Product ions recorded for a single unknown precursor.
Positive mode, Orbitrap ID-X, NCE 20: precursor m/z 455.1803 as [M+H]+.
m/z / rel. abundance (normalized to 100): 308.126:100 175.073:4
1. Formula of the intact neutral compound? C20H22N8O5
2. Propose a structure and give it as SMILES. CN(Cc1cnc2nc(N)nc(N)c2n1)c1ccc(C(=O)NC(CCC(=O)O)C(=O)O)cc1
3. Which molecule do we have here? methotrexate
